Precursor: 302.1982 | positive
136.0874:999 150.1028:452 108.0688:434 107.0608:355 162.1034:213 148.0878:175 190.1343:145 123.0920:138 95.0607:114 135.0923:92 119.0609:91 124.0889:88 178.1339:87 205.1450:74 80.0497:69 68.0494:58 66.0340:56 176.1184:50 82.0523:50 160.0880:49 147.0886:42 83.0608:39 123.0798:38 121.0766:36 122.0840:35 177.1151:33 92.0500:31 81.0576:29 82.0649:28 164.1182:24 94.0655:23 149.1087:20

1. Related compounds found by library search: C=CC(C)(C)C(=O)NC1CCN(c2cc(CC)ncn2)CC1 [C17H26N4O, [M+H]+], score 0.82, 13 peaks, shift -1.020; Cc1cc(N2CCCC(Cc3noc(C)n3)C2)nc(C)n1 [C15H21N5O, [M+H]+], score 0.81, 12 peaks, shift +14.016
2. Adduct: [M+H]+
3. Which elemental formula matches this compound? C16H23N5O
4. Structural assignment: Cc1cc(N2CCC(NCc3conc3C)CC2)nc(C)n1
5. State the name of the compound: 1-(2,6-dimethylpyrimidin-4-yl)-N-[(3-methyl-1,2-oxazol-4-yl)methyl]piperidin-4-amine
6. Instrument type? Bruker timsTOF Pro 2
7. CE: 60 eV
8. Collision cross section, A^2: 173.2
